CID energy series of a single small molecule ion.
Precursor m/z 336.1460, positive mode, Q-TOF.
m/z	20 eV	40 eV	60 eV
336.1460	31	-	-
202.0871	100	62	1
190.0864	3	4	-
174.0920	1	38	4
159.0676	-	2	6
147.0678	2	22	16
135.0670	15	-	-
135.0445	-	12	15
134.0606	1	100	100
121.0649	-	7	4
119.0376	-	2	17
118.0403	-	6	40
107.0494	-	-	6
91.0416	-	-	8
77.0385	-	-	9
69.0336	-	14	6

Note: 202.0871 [C12H12NO2+] is the top peak at low CE, replaced by 134.0606 [C8H8NO+] once the energy is high.
Q: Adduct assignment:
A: [M+H]+
Q: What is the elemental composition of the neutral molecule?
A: C18H17N5O2
Q: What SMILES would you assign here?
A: COc1ccc(-c2nc(CCNc3ncnc4[nH]ccc34)co2)cc1
